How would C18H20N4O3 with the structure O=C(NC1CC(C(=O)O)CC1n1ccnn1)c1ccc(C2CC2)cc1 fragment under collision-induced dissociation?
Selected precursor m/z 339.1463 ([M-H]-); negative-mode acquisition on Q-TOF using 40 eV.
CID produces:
strong (>30%): 142.0658 160.0765
medium (5-30%): 68.0244 149.0716 184.0770 201.1026 239.1557 265.1346
weak (<5%): 117.0701 121.0769 197.1093 226.1240 249.1398 267.1503 339.1448
CCS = 198.8
